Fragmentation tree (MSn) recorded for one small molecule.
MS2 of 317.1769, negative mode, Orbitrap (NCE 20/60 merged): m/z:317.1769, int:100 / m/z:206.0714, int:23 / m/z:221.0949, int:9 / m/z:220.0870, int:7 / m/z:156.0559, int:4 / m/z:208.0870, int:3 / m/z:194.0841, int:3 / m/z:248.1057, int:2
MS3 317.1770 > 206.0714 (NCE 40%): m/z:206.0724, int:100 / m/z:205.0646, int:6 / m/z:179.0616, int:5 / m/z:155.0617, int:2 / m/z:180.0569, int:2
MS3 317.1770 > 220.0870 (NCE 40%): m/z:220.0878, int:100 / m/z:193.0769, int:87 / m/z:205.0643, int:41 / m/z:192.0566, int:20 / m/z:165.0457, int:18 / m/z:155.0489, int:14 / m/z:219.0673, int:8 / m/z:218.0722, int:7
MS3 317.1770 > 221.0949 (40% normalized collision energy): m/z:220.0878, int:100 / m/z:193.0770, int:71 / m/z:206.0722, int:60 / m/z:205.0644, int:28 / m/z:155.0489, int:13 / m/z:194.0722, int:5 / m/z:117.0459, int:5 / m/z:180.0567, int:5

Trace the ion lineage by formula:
C20H21N4- -(C7H13N)-> C13H8N3-
C20H21N4- -(C6H11N)-> C14H10N3-
C20H21N4- -(C6H10N)-> C14H11N3-
What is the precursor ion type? [M-H]-
Best-fit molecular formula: C20H22N4
Annotation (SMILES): CCCc1cc(NC2CCCC2)n2c(nc3ccccc32)c1C#N
